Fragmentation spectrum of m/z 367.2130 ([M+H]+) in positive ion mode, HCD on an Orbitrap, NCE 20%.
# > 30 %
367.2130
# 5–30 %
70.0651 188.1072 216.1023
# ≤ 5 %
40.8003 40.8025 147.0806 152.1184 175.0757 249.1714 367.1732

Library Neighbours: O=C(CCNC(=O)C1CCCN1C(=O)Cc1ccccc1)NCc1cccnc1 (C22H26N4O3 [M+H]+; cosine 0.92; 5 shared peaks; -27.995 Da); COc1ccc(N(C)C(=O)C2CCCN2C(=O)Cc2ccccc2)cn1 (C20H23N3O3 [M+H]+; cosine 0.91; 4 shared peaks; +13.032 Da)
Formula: C21H26N4O2
Groups: amide; benzene ring; piperidine; pyrrolidine; imidazole
Smiles: O=C(C1CCCN1C(=O)Cc1ccccc1)N1CCC(n2ccnc2)CC1
